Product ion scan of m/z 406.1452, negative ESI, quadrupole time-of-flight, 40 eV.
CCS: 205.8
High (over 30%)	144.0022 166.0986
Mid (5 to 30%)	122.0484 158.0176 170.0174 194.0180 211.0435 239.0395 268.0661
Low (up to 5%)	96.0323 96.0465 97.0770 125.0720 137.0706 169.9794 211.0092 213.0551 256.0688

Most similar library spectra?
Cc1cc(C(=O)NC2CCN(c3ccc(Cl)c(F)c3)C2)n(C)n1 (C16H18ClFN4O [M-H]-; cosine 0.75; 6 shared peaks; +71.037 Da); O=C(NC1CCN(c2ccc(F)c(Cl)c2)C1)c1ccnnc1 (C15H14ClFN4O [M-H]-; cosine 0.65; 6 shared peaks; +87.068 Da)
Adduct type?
[M-H]-
Neutral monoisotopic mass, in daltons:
407.1524
Suggest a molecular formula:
C19H23ClFN5O2
Give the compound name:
N-[1-(4-chloro-3-fluorophenyl)pyrrolidin-3-yl]-4-(3-methyl-1,2,4-oxadiazol-5-yl)piperidine-1-carboxamide
Structure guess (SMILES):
Cc1noc(C2CCN(C(=O)NC3CCN(c4ccc(Cl)c(F)c4)C3)CC2)n1
